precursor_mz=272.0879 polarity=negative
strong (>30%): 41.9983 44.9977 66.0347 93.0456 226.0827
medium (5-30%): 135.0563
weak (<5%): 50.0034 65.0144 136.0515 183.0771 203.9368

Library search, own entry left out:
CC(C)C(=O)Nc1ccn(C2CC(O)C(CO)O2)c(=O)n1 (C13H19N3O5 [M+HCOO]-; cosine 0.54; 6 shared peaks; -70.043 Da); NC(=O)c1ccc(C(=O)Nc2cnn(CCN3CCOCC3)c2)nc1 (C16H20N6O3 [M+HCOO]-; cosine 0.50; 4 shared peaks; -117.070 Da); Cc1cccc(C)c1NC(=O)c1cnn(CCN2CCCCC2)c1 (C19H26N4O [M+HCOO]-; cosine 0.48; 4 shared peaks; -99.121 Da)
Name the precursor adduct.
[M+HCOO]-
Which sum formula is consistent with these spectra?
C9H13N3O4
Formula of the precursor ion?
C10H14N3O6-
Main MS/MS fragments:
226.0827 C9H12N3O4-, 93.0456 C5H5N2-, 41.9983 CNO-
Which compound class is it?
Nucleosides, nucleotides, and analogues > Pyrimidine nucleosides > Pyrimidine 2-deoxyribonucleosides
Substructure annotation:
alcohol, pyrimidine
Suggested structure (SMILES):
OC1CC(n2ccc(N)nc2=O)OC1CO
Instrument:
Orbitrap ID-X, MSn scans merged into one pseudo-MS2
Energy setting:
merged NCE 15/20/40/60
